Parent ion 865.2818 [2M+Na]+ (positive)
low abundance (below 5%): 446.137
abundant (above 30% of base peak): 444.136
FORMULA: C23H23N3O3S
RDBE: 14
INSTRUMENT: Bruker timsTOF Pro 2
COLLISION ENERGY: 40 eV
CCS: 269.1
